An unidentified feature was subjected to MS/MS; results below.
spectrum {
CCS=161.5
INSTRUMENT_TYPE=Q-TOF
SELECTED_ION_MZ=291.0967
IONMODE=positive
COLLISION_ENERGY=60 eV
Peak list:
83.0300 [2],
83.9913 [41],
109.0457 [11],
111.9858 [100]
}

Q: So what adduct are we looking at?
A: [M+H]+
Q: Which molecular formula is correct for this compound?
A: C15H15FN2OS
Q: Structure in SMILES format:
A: O=C(c1cscn1)N1CCC(Cc2ccc(F)cc2)C1
